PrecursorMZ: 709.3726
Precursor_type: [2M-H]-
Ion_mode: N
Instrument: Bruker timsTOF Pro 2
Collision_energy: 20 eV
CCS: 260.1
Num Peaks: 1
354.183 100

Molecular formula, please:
C20H25N3O3
